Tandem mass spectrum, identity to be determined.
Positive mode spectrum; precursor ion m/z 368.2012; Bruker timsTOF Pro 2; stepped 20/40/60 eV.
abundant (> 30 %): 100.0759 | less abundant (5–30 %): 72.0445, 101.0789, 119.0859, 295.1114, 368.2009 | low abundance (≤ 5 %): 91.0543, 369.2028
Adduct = [M+H]+
Formula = C18H29N3O3S
Smiles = CCN(CC)C(=O)N1CCN(S(=O)(=O)c2c(C)cc(C)cc2C)CC1
